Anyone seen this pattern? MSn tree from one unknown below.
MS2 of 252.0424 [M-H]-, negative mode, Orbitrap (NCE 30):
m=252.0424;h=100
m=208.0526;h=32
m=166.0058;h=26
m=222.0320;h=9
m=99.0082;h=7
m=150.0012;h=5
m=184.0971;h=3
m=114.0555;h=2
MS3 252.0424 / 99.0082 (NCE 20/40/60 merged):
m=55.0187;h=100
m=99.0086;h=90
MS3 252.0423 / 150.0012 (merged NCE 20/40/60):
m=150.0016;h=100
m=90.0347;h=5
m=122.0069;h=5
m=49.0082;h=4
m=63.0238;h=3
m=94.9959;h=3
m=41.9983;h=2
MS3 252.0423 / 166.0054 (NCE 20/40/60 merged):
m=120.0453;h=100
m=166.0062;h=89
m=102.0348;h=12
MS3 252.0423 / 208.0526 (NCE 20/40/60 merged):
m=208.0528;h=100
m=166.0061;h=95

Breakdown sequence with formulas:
C12H11ClNO3-, minus C8H8ClN gives C4H3O3-
C12H11ClNO3-, minus C4H6O2 gives C8H5ClNO-
C12H11ClNO3-, minus CO2 gives C11H11ClNO-
FORMULA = C12H12ClNO3
SMILES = O=C(O)C1CC(=O)N(Cc2ccccc2Cl)C1
